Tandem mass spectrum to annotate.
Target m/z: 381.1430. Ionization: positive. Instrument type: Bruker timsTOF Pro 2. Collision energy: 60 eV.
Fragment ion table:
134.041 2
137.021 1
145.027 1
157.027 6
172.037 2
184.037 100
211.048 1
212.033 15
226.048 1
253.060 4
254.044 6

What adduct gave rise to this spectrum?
[M+H]+
Anyone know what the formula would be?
C19H19F3N2O3
Notes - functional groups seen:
amide, benzene ring, morpholine, trifluoromethyl
Structure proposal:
Cc1oc(-c2cccc(C(F)(F)F)c2)nc1C(=O)N1CCOC2(CCC2)C1
